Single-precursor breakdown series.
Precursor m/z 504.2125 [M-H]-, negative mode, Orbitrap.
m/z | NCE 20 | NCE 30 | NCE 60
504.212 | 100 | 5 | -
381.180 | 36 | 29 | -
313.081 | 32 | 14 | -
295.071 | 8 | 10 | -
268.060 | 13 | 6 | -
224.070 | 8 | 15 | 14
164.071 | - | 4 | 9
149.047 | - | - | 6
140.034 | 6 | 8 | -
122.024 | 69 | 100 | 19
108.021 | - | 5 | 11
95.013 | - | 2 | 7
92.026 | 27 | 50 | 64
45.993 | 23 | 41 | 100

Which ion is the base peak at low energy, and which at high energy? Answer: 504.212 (C28H30N3O6-) and 45.993 (NO2-), respectively.
Q: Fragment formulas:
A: 381.180 C22H25N2O4-, 313.081 C16H13N2O5-, 295.071 C16H11N2O4-, 268.060 C15H10NO4-, 224.070 C14H10NO2-, 122.024 C6H4NO2-, 45.993 NO2-
Q: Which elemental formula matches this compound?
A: C28H31N3O6
Q: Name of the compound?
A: Benidipine
Q: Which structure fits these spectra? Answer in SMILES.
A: COC(=O)C1=C(C)NC(C)=C(C(=O)OC2CCCN(Cc3ccccc3)C2)C1c1cccc([N+](=O)[O-])c1
